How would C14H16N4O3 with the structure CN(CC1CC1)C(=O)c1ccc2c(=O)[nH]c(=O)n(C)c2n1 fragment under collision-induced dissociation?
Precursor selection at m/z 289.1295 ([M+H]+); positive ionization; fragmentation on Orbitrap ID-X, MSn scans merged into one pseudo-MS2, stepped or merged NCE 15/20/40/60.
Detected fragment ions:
Mz = np.array([55.0541,64.0181,78.0338,105.0446,106.0287,123.0552,124.0392,133.0395,151.0502,194.0560,217.0721,220.0824,229.0877,235.0825,250.0837,289.1295])
ab = np.array([64,7,16,42,29,5,6,54,33,100,91,7,10,47,5,21])
assignment = ["C4H7+","C4H2N+","C5H4N+","","","","","","","","C10H9N4O2+","","","C10H11N4O3+","","C14H17N4O3+"]
